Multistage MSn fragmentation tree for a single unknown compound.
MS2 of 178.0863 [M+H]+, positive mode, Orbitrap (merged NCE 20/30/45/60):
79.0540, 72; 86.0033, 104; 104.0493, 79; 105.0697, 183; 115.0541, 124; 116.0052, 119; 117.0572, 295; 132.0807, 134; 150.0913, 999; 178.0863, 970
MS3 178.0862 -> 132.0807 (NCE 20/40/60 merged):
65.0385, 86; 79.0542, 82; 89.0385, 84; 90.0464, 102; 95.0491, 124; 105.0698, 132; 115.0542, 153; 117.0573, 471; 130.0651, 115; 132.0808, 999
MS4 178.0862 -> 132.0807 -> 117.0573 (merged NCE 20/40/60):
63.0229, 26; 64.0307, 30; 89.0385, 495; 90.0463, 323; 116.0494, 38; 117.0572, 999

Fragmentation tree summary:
C10H12NO2+ -(CH2O2)-> C9H10N+ -(CH3)-> C8H7N+
Formula: C10H11NO2
Smiles: O=C(O)c1ccc2c(n1)CCCC2
Name: 5,6,7,8-tetrahydroquinoline-2-carboxylic acid
